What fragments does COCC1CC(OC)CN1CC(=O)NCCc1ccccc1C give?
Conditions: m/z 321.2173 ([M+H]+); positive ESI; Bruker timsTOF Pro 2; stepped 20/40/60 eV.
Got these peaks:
strong (>30%): 158.118 [C8H16NO2+] 321.218 [C18H29N2O3+]
medium (5-30%): 94.065 [C6H8N+] 126.092 [C7H12NO+] 289.191 [C17H25N2O2+] 86.060 [C4H8NO+] 97.065 [C6H9O+] 96.081 [C6H10N+] 119.086 [C9H11+] 128.107 [C7H14NO+]
weak (<5%): 71.049 [C4H7O+] 257.166 [C16H21N2O+]
Ion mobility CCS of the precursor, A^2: 176.8
